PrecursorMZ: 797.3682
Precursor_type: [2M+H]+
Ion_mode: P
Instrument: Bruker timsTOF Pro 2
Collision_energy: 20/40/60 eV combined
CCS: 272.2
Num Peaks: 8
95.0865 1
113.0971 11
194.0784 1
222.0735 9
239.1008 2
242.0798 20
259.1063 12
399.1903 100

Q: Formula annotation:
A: C20H25F3N2O3
Q: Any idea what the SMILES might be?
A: CCC1(C(=O)NC2CC(=O)N(Cc3ccccc3C(F)(F)F)C2)CCOCC1
Q: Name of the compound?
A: 4-ethyl-N-(5-oxo-1-{[2-(trifluoromethyl)phenyl]methyl}pyrrolidin-3-yl)oxane-4-carboxamide
